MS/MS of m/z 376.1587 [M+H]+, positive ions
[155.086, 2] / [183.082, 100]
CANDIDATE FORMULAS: C19H23FN3O2P (+0.6 ppm), C10H26FN7O3S2 (-2.2 ppm), C20H25NO4S (+2.7 ppm), C20H26ClN3S (-5.8 ppm), C15H25F4NO3S (+6.1 ppm); 84 CHNOPSFCl formulas within 10 ppm
FORMULA: C20H25NO4S
PRECURSOR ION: C20H26NO4S+
FRAGMENTS: 183.082 C13H11O+
RDBE: 9
SMILES: CC(C(=O)NC(C)(C)C)S(=O)(=O)Cc1ccccc1Oc1ccccc1
INSTRUMENT: Bruker timsTOF Pro 2
COLLISION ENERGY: 20 eV
CCS: 183.3
